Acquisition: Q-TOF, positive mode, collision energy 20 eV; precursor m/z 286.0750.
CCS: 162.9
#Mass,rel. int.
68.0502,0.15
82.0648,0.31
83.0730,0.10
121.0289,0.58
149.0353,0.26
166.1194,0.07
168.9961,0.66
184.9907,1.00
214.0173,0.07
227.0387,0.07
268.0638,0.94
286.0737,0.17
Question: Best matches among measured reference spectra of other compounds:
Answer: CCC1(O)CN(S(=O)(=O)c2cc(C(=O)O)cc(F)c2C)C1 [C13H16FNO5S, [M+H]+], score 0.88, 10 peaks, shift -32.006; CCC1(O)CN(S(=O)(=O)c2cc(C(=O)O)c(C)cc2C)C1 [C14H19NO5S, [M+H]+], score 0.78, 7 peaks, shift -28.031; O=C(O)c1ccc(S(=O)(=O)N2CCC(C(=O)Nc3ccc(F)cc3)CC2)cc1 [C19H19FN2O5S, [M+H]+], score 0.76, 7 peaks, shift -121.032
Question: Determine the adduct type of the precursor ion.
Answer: [M+H]+
Question: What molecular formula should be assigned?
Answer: C12H15NO5S
Question: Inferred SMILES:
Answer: CCC1(O)CN(S(=O)(=O)c2ccc(C(=O)O)cc2)C1
